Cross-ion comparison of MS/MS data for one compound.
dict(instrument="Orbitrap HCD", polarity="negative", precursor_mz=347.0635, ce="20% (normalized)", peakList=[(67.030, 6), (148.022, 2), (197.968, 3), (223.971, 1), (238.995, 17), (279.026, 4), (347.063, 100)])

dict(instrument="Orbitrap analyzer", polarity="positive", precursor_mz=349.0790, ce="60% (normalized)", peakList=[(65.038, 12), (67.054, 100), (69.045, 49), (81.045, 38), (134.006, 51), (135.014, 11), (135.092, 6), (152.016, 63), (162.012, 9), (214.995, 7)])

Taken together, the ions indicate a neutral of 348.0708 from 347.0635 as [M-H]-; 348.0717 from 349.0790 as [M+H]+.
Molecular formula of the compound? C15H16N4O2S2. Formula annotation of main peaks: from the [M-H]- precursor, 279.026 C12H11N2O2S2-; 238.995 C9H7N2O2S2-; 197.968 C7H4NO2S2-; 67.030 C3H3N2-. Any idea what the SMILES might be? O=S(=O)(NC1CC(Cn2cccn2)C1)c1cnc2ccsc2c1.
